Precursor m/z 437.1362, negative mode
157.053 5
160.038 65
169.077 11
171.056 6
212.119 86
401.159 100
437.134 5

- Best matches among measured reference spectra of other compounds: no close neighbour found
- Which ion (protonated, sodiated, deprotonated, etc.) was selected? [M+Cl]-
- Neutral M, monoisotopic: 402.1667
- Which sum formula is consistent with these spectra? C21H21F3N4O
- Which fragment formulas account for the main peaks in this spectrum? 401.159 C21H20F3N4O-; 212.119 C13H14N3-; 169.077 C11H9N2-; 160.038 C7H5F3N-
- Substructures: amide; tertiary amine; benzene ring; piperidine; imidazole; trifluoromethyl
- Annotated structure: O=C(CN1CCC(c2nc3ccccc3[nH]2)CC1)Nc1ccccc1C(F)(F)F
- Instrument: Orbitrap ID-X
- Collision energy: merged NCE 15/20/60
